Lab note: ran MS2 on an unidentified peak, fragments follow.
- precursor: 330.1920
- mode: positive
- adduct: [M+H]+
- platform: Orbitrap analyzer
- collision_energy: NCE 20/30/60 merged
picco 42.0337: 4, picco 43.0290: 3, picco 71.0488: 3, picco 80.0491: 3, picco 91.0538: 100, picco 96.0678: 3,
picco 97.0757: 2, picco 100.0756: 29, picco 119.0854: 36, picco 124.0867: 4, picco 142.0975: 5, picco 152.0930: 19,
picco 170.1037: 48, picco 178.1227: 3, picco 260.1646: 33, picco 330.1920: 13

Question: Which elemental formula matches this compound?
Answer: C17H23N5O2
Question: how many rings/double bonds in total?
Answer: 9
Question: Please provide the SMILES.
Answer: c1ccc(C(CC)CC(=O)N2CCC(O)(c3nn[nH]n3)CC2)cc1
